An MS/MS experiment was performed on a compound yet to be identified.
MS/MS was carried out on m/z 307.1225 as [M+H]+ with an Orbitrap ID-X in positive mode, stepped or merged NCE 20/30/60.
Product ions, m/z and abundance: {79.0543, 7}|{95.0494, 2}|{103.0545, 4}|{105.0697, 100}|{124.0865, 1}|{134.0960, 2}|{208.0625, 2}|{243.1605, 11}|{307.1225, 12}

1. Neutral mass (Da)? 306.1150
2. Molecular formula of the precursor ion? C14H19N4O2S+
3. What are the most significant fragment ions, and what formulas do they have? 105.0697 C8H9+, 103.0545 C8H7+, 79.0543 C6H7+
4. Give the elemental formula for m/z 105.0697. C8H9+
5. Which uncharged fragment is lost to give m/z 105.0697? C6H10N4O2S
6. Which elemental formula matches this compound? C14H18N4O2S
7. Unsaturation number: 8
8. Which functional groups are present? sulfonamide; benzene ring
9. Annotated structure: Cc1cccc(CS(=O)(=O)N2CC(Cn3ccnn3)C2)c1
